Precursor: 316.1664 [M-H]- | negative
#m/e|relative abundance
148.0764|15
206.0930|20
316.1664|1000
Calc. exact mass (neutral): 317.1739. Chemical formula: C17H23N3O3. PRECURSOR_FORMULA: C17H22N3O3-. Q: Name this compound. N-(4-{[2-(cyclohexylcarbonyl)hydrazino]carbonyl}phenyl)propanamide. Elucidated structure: CCC(=O)Nc1ccc(C(=O)NNC(=O)C2CCCCC2)cc1. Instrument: Orbitrap ID-X. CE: 20% (normalized).
